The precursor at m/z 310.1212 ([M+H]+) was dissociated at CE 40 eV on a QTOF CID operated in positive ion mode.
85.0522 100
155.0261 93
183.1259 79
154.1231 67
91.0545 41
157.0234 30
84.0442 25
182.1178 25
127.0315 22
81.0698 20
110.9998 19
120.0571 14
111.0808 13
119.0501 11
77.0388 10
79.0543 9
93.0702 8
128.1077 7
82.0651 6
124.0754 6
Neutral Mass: 309.1132
Candidate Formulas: C8H20N7O2PS (+0.8 ppm), C16H20ClNO3 (+2.4 ppm), C14H22ClF2NS (+3.1 ppm), C14H16F5NO (-4.1 ppm), C11H17F6NO2 (-7.8 ppm); 38 CHNOPSFCl formulas within 10 ppm
Formula: C16H20ClNO3
Precursor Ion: C16H21ClNO3+
Smiles: CC(Oc1cccc(Cl)c1)C(=O)N1CC2(CCOCC2)C1
